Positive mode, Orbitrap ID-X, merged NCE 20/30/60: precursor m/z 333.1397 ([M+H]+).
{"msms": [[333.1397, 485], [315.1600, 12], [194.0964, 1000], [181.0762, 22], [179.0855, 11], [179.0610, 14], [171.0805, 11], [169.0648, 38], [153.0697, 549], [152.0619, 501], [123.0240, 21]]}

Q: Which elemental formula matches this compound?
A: C21H17FN2O
Q: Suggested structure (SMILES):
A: CC(=NNC(=O)c1cccc(F)c1)c1ccc(-c2ccccc2)cc1
